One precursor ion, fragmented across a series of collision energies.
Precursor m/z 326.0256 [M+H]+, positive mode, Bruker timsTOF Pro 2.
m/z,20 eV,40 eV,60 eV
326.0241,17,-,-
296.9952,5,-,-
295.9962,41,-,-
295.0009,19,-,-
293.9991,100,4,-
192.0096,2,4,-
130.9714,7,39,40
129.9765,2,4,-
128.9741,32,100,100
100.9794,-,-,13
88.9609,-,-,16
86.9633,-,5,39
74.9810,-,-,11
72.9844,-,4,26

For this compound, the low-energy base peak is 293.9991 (C13H9ClNO3S+) and the high-energy base peak is 128.9741 (C5H2ClO2+).
Empirical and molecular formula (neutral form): C14H12ClNO4S. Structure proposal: COC(=O)c1c(NC(=O)c2ccoc2Cl)sc2c1CCC2.
